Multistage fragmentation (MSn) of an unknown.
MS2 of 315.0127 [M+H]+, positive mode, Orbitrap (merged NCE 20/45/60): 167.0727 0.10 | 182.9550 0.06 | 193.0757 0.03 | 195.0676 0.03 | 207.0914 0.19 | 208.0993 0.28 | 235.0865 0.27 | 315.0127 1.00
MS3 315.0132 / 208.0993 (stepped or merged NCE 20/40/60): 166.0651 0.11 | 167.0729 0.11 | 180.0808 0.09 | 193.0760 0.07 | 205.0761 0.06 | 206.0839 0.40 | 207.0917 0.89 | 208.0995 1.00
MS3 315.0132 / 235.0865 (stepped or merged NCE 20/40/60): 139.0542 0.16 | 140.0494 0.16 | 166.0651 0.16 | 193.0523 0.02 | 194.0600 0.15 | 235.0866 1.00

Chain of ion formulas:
C15H12BrN2O+, minus CBrO gives C14H12N2+
C15H12BrN2O+, minus BrH gives C15H11N2O+
{"formula": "C15H11BrN2O", "name": "1-(4-bromophenyl)-3-methylcyclohepta[c]pyrazol-8(1H)-one", "smiles": "Cc1nn(-c2ccc(Br)cc2)c2c(=O)ccccc12"}
